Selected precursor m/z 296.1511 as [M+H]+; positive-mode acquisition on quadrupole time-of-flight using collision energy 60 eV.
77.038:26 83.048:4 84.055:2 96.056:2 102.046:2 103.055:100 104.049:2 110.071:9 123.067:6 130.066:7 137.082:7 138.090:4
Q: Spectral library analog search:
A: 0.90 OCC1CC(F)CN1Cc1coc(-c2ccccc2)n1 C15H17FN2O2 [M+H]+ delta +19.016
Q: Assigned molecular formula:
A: C16H17N5O
Q: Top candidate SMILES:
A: Cc1nnc2n1CCN(Cc1coc(-c3ccccc3)n1)C2
Q: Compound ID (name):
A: 4-({3-methyl-5H,6H,7H,8H-[1,2,4]triazolo[4,3-a]pyrazin-7-yl}methyl)-2-phenyl-1,3-oxazole
